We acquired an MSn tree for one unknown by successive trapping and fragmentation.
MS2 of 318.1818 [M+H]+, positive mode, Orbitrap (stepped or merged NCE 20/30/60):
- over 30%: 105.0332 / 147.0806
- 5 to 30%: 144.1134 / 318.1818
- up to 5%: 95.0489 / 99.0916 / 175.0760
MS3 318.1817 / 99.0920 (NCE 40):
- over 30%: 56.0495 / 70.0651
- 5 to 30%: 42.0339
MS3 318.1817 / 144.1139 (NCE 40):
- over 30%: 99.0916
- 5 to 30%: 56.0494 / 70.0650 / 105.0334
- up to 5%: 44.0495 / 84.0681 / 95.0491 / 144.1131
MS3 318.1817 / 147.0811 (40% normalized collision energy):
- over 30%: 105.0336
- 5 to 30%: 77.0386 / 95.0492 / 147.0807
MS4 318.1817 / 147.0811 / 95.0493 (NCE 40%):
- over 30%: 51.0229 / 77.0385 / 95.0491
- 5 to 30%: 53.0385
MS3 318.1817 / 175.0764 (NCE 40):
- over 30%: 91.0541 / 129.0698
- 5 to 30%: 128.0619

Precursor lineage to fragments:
C17H24N3O3+, minus C12H13NO3 gives C5H11N2+
C17H24N3O3+, minus C11H10O2 gives C6H14N3O+
C17H24N3O3+, minus C7H13N3O2 gives C10H11O+, minus C4H4 gives C6H7O+
C17H24N3O3+, minus C6H13N3O gives C11H11O2+
Formula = C17H23N3O3
Name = 2-[4-(2-phenyloxolane-2-carbonyl)piperazin-1-yl]acetamide
Smiles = NC(=O)CN1CCN(C(=O)C2(c3ccccc3)CCCO2)CC1
